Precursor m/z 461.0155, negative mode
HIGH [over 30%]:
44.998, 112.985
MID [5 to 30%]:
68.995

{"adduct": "[M+HCOO]-", "candidate_formulas": "C17H15Cl2FN2O3S (+2.0 ppm), C17H9ClN4O7 (+3.2 ppm), C17H8F4O8 (+4.2 ppm), C18H7F3N4O3S (-4.3 ppm), C12H13F4N4O2PS2 (+4.6 ppm); 158 CHNOPSFCl formulas within 5 ppm", "formula": "C17H15Cl2FN2O3S", "precursor_ion": "C18H16Cl2FN2O5S-", "smiles": "O=C(c1cccc(F)c1)N1CCN(S(=O)(=O)c2ccc(Cl)c(Cl)c2)CC1", "instrument": "Orbitrap ID-X", "collision_energy": "NCE 15%"}
